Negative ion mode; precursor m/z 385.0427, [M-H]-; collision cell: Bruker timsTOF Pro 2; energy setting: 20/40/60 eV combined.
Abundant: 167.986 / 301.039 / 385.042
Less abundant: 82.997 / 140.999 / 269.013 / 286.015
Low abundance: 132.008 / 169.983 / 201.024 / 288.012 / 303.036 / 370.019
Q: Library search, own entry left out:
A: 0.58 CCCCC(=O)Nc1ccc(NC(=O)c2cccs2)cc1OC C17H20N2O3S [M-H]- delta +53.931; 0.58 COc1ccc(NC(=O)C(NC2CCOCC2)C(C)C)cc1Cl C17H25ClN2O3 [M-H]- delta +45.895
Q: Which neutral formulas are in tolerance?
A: C10H17F3O10S (+1.4 ppm), C19H15ClN2O3S (+2.0 ppm), C13H11FN4O9 (-2.7 ppm), C14H12F6N2O2S (-6.2 ppm); 220 CHNOPSFCl formulas within 10 ppm
Q: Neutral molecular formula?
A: C19H15ClN2O3S
Q: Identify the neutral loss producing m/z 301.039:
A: C4H4S
Q: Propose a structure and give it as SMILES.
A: COc1ccc(Cl)cc1NC(=O)c1ccc(NC(=O)c2cccs2)cc1
